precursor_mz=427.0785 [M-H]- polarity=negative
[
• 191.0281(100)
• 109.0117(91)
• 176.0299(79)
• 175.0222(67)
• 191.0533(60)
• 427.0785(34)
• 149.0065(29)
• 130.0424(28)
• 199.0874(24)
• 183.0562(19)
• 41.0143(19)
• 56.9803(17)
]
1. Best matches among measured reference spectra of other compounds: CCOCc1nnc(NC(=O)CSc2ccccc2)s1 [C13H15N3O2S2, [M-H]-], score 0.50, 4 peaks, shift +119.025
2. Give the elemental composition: C21H20N2O4S2
3. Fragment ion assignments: 175.0222 C10H7OS-; 149.0065 C8H5OS-; 109.0117 C6H5S-; 56.9803 C2HS-
4. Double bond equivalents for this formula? 13
5. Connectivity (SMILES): COc1ccc(-c2nc(NC(=O)CSc3ccccc3)sc2CCC(=O)O)cc1
6. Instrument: Orbitrap ID-X, MSn scans merged into one pseudo-MS2
7. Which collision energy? NCE 20/30/40/60 merged
